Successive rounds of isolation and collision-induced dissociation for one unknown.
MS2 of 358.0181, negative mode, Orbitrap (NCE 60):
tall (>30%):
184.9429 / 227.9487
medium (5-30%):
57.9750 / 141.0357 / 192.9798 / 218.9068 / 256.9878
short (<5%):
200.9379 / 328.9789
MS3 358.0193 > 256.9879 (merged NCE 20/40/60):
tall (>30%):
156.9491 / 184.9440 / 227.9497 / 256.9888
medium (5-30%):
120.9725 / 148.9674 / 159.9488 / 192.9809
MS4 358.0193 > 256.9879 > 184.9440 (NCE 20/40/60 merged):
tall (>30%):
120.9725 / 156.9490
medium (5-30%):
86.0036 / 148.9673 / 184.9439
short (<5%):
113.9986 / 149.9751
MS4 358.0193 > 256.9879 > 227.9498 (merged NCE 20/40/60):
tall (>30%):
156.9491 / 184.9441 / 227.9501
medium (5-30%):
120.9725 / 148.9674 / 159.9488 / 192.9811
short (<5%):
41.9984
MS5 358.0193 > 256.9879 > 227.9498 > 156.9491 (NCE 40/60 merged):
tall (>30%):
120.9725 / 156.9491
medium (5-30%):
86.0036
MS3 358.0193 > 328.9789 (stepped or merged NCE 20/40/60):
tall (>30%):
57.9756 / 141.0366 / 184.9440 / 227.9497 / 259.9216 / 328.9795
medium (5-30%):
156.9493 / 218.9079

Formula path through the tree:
C14H14Cl2N3O2S- -(C2H5)-> C12H9Cl2N3O2S-
- How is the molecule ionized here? [M-H]-
- Anyone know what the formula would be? C14H15Cl2N3O2S
- Report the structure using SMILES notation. c1(C(C)C)nnc(NC(=O)c2cc(Cl)c(OCC)c(Cl)c2)s1
